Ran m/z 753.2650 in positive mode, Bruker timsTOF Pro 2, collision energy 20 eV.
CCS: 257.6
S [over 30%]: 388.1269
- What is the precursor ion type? [2M+Na]+
- From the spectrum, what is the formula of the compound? C20H19N3O4
